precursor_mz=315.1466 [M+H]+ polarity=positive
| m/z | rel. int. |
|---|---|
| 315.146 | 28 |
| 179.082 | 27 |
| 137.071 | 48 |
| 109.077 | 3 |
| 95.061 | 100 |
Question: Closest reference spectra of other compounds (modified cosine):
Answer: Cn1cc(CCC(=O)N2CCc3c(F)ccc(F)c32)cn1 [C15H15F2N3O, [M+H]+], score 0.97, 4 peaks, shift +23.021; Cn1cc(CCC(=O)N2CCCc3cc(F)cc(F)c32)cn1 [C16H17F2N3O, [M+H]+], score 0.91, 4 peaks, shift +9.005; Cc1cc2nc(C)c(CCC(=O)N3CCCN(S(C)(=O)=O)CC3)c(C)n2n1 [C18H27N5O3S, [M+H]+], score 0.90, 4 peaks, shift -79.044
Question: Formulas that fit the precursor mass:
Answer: C13H19FN4O4 (+0.9 ppm), C10H24Cl2N6O (+1.5 ppm), C16H18N4O3 (+4.6 ppm), C12H23FO8 (+5.2 ppm), C13H22N4O3S (-6.2 ppm); 41 CHNOPSFCl formulas within 10 ppm
Question: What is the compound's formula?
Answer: C16H18N4O3
Question: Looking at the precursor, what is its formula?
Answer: C16H19N4O3+
Question: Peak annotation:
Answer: 179.082 C9H11N2O2+; 95.061 C5H7N2+
Question: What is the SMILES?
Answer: COc1ccc(-c2noc(CCc3cnn(C)c3)n2)c(OC)c1
Question: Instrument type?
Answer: Bruker timsTOF Pro 2
Question: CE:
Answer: 20 eV
